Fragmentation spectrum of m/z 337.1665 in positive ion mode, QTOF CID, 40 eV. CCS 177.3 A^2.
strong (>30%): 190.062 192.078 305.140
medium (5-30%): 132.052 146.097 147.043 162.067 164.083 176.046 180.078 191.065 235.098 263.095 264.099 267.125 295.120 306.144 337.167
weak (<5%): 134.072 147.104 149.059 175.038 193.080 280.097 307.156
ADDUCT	[M+H]+
FORMULA	C19H20N4O2
NAME	1-{4-methoxy-1-methyl-1H-pyrazolo[3,4-b]pyridine-5-carbonyl}-3-methyl-1,2,3,4-tetrahydroquinoline
SMILES	COc1c(C(=O)N2CC(C)Cc3ccccc32)cnc2c1cnn2C
